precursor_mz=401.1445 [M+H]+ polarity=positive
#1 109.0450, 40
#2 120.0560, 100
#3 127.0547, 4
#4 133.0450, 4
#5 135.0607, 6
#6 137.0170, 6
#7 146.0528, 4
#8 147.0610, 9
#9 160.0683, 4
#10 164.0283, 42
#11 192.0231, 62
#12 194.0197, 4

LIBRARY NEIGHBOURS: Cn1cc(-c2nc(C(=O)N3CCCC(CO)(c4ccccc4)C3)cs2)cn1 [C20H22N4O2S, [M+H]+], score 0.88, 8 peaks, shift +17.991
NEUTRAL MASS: 400.1369
FORMULA: C20H21FN4O2S
FRAGMENTS: 192.0231 C8H6N3OS+; 160.0683 C11H9F+; 147.0610 C10H8F+; 146.0528 C10H7F+; 135.0607 C9H8F+; 133.0450 C9H6F+; 127.0547 C10H7+; 109.0450 C7H6F+
DIAGNOSTIC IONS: 109.0450 = fluorobenzyl
RDBE: 12
SMILES: c1(F)cccc(C2(CNC(=O)c3csc(-c4cnn(C)c4)n3)CCOCC2)c1
INSTRUMENT: Bruker timsTOF Pro 2
COLLISION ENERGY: 60 eV
CCS: 200.3
